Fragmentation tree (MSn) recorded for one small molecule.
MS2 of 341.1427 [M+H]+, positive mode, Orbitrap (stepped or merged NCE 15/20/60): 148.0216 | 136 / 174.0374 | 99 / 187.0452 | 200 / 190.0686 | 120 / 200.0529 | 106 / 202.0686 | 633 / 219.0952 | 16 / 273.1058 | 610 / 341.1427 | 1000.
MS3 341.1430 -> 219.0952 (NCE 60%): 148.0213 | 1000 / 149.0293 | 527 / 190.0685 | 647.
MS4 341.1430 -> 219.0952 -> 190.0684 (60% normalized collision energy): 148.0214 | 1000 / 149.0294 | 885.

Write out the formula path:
C18H21N4OS+ -(C6H6N2O)-> C12H15N2S+ -(CH3N)-> C11H12NS+
1. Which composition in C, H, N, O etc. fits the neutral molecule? C18H20N4OS
2. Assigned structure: C1CCN(C(=O)CCn2ccnc2)CC1c1nc2ccccc2s1
